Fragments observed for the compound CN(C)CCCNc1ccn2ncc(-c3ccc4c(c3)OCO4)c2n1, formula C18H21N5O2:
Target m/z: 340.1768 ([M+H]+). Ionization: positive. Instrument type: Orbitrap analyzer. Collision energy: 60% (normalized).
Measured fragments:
58.0650  474 [C3H8N+], 86.0962  342 [C5H12N+], 182.0715  45 [C11H8N3+], 209.0826  1000 [C12H9N4+], 210.0667  99 [C12H8N3O+], 237.0777  763 [C13H9N4O+], 237.1130  63 [C14H13N4+], 238.0617  44 [C13H8N3O2+], 239.0934  149 [C13H11N4O+], 254.0805  122 [C13H10N4O2+], 267.0885  531 [C14H11N4O2+], 295.1200  132 [C16H15N4O2+]
